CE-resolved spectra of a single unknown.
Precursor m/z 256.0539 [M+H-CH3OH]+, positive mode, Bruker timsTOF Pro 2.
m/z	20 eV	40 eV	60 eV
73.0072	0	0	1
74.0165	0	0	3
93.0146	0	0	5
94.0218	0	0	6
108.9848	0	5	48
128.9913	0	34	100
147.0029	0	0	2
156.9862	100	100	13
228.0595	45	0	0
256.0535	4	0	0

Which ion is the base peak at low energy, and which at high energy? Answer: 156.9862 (C7H3ClFO+) and 128.9913 (C6H3ClF+), respectively.
- Major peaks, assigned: 228.0595 C11H12ClFNO+; 156.9862 C7H3ClFO+; 128.9913 C6H3ClF+
- Formula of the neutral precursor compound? C13H15ClFNO3
- Identify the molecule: methyl 3-[(2-chloro-3-fluorophenyl)formamido]-2,2-dimethylpropanoate
- Deduced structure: COC(=O)C(C)(C)CNC(=O)c1cccc(F)c1Cl
